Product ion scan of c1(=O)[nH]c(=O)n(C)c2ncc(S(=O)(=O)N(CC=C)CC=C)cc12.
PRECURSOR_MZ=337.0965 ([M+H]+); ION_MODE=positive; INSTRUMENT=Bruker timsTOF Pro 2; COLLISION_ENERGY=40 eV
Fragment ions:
- Dominant (above 30% of base peak): 135.056, 177.054
- Intermediate (5-30%): 68.049, 96.081, 107.060, 108.045, 134.049, 166.062, 176.047, 194.056
- Minor (below 5%): 78.034, 80.048, 81.057, 93.046, 94.066, 95.061, 105.046, 107.064, 109.077, 151.051
Collision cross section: 177.7
